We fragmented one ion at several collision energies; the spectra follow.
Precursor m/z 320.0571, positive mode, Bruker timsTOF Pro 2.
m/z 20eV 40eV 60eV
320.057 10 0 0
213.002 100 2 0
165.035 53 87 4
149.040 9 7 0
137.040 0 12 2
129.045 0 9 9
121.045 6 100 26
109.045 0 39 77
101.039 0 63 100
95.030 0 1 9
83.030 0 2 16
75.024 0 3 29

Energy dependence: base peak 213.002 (C9H6FO3S+) at low CE -> 101.039 (C8H5+) at high CE.
{"adduct": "[M+H]+", "fragments": "213.002 C9H6FO3S+, 137.040 C8H6FO+, 121.045 C8H6F+, 109.045 C7H6F+, 101.039 C8H5+", "formula": "C13H12F3NO3S", "smiles": "Cc1c(S(=O)(=O)N2CC(F)C(F)C2)oc2ccc(F)cc12"}
